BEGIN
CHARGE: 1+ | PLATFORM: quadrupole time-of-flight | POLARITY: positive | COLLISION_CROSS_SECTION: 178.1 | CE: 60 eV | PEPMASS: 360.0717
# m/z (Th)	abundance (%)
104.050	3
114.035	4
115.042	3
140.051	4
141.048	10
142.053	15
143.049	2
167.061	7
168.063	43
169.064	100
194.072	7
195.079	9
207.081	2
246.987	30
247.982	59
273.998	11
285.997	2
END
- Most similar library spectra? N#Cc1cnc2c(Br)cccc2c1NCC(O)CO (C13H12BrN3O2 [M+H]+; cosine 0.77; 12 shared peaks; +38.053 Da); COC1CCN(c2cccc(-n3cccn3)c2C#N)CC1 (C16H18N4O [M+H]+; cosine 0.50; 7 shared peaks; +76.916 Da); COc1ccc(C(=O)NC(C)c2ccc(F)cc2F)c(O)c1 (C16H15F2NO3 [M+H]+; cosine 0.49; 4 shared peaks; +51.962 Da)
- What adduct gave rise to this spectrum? [M+H]+
- Mass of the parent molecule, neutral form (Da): 359.0633
- Formula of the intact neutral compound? C17H18BrN3O
- What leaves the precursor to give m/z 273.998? C5H10O
- Functional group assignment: nitrile; benzene ring; pyridine; aryl bromide
- Propose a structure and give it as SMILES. CC1(C)CC(Nc2c(C#N)cnc3c(Br)cccc23)CCO1
- Name: 8-bromo-4-[(2,2-dimethyloxan-4-yl)amino]quinoline-3-carbonitrile
